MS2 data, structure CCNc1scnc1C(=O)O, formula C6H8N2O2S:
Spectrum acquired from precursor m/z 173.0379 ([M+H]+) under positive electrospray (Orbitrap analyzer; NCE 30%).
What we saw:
30-100%: 137.0168; 155.0275. 5-30%: 126.9961; 173.0381. 0-5%: 127.0325.
